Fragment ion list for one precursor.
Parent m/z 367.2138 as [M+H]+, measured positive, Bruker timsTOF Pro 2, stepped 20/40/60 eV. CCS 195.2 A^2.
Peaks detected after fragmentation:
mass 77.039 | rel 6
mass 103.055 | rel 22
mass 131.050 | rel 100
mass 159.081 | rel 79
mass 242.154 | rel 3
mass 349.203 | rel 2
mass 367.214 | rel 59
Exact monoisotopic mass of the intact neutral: 366.2056. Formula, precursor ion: C21H27N4O2+. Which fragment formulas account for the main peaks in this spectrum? 159.081 C11H11O+; 131.050 C9H7O+; 103.055 C8H7+; 77.039 C6H5+. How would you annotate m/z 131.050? C9H7O+. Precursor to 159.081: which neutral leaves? C10H16N4O. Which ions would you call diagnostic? 77.039 = phenyl. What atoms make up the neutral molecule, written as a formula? C21H26N4O2. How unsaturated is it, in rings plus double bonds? 11. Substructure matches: amide, methoxy, aniline nitrogen, benzene ring, piperidine, pyrimidine. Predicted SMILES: COc1ccnc(NC2CCN(C(=O)c3ccc(C4CCC4)cc3)CC2)n1. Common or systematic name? N-[1-(4-cyclobutylbenzoyl)piperidin-4-yl]-4-methoxypyrimidin-2-amine.
